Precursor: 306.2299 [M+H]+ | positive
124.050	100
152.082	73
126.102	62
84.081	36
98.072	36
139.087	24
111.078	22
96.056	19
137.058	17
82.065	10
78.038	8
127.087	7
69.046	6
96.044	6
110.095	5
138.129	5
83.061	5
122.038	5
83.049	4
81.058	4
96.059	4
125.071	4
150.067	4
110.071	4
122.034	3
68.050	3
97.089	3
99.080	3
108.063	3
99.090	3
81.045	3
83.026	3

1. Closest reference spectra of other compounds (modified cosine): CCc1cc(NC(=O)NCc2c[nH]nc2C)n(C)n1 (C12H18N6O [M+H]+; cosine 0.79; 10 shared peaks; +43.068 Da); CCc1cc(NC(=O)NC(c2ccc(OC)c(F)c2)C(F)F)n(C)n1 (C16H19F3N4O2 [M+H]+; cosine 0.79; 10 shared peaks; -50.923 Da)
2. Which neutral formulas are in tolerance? C14H32N3O2P (-1.9 ppm), C16H27N5O (+3.5 ppm), C15H31NO5 (+7.9 ppm); 7 CHNOPSFCl formulas within 10 ppm
3. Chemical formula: C16H27N5O
4. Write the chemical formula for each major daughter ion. 152.082 C7H10N3O+, 139.087 C7H11N2O+, 137.058 C6H7N3O+, 126.102 C6H12N3+, 124.050 C5H6N3O+, 98.072 C4H8N3+, 96.056 C4H6N3+, 84.081 C5H10N+
5. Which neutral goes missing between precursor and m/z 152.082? C9H18N2
6. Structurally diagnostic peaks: 84.081 = tetrahydropyridinium (piperidine type)
7. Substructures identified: tertiary amine, urea, piperidine, pyrazole
8. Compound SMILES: CCc1cc(NC(=O)NC2CCN(CC3CC3)CC2)n(C)n1
9. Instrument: Bruker timsTOF Pro 2
10. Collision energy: 60 eV
11. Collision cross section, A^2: 181.1
